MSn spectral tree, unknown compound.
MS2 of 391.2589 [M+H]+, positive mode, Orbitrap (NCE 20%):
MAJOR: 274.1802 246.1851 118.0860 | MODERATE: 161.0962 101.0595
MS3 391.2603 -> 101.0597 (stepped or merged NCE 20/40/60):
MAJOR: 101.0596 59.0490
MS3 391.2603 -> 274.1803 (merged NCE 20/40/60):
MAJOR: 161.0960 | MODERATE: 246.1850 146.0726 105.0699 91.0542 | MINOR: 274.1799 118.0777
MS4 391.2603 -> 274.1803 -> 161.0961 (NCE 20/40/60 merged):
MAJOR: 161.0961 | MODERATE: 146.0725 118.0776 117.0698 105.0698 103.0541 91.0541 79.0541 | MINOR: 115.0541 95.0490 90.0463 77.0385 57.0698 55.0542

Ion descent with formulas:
C22H35N2O4+ -(C17H26N2O2)-> C5H9O2+
C22H35N2O4+ -(C5H11NO2)-> C17H24NO2+ -(C6H11NO)-> C11H13O+
formula: C22H34N2O4
smiles: COC(=O)CCCNC(=O)C(CC(C)C)NC(=O)c1ccc(C(C)(C)C)cc1
